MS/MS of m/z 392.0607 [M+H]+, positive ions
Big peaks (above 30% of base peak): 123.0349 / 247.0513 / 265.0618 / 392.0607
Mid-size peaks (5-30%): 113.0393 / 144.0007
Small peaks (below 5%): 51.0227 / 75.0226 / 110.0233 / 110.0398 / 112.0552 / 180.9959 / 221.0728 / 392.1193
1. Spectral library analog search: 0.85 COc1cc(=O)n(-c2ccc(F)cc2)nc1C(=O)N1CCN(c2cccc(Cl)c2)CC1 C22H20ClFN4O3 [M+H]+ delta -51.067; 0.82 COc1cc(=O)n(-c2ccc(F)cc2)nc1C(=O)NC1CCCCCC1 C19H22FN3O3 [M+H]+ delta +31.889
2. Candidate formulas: C18H12ClF2N3O3 (-0.3 ppm), C11H19Cl2N3O8 (-3.8 ppm), C11H18ClNO12 (+4.3 ppm); 94 CHNOPSFCl formulas within 5 ppm
3. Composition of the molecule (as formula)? C18H12ClF2N3O3
4. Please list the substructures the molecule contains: amide; methoxy; benzene ring; aryl fluoride; aryl chloride
5. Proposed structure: COc1cc(=O)n(-c2ccc(F)cc2)nc1C(=O)Nc1ccc(F)c(Cl)c1
6. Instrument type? Orbitrap ID-X
7. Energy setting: merged NCE 20/30/60
